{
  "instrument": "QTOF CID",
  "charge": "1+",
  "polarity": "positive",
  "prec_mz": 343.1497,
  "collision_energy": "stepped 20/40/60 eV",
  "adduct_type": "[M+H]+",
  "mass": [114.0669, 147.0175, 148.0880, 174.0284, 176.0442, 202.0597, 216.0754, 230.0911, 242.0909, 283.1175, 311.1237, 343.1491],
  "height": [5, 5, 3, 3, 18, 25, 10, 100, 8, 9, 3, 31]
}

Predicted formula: C14H17F3N6O. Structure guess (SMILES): COCc1n[nH]c(C2CCCCN2c2nccc(C(F)(F)F)n2)n1.
